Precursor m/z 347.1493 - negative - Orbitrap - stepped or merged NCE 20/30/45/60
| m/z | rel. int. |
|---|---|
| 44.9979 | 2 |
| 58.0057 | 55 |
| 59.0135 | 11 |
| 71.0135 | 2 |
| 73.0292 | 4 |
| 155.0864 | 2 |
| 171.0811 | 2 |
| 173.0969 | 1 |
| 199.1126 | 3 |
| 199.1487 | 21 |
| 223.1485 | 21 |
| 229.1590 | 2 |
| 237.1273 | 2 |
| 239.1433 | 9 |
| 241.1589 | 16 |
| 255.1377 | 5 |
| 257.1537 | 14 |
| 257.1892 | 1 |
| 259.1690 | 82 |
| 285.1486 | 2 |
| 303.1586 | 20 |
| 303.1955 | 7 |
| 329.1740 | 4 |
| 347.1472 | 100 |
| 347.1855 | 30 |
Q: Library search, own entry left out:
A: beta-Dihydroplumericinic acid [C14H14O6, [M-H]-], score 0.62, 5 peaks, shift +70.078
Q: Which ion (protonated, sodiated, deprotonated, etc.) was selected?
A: [M-H]-
Q: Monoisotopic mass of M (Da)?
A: 348.1573
Q: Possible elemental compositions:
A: C18H19F3N4 (+1.1 ppm), C17H26F2O3S (-1.4 ppm), C16H16N10 (+1.8 ppm), C19H24O6 (-2.0 ppm), C10H23F3N6O2S (+3.0 ppm); 30 CHNOPSFCl formulas within 5 ppm
Q: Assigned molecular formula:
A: C19H24O6
Q: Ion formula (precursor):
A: C19H23O6-
Q: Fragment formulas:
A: 303.1586 C18H23O4-, 259.1690 C17H23O2-, 257.1537 C17H21O2-, 241.1589 C17H21O-, 223.1485 C17H19-, 199.1487 C15H19-, 59.0135 C2H3O2-, 58.0057 C2H2O2-
Q: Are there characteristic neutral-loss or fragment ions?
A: 59.0135 = acetate or sugar cross-ring ion
Q: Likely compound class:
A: Diterpenoids
Q: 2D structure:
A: C12C(C(=O)O)C34CC(=C)C(CCC3C13OC(=O)C2(C)C(O)CC3O)C4
Q: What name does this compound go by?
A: Gibberellin A54
Q: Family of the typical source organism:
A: Nectriaceae
